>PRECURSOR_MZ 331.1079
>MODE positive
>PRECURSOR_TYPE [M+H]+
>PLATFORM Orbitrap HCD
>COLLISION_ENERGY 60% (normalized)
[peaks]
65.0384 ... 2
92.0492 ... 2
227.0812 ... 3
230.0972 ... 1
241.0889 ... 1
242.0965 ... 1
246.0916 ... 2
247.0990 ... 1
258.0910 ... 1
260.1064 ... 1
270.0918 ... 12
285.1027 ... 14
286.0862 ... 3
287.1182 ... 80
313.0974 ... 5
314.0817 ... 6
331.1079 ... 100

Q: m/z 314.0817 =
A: C20H12NO3+
Q: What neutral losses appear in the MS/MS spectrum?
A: H3N (ammonia) to 314.0817, H2O (water) to 313.0974, CO2 (carbon dioxide) to 287.1182, CH2O2 (formic acid (or H2O + CO)) to 285.1027
Q: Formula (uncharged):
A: C20H14N2O3
Q: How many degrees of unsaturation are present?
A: 15
Q: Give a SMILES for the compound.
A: N=c1ccc2c(-c3ccccc3C(=O)O)c3ccc(N)cc3oc-2c1
Q: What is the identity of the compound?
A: Rhodamine 110
